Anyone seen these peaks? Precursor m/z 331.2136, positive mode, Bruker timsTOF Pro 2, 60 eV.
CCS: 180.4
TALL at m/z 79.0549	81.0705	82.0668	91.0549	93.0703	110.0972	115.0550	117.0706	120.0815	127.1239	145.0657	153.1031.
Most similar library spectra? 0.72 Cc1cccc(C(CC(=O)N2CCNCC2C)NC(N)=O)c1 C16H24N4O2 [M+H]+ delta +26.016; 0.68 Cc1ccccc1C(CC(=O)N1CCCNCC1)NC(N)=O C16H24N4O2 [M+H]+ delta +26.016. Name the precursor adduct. [M+H]+. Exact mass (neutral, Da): 330.2056. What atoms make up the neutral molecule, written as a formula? C18H26N4O2. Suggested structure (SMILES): Cc1ccccc1C(CC(=O)N1C2CCNCC1CC2)NC(N)=O.
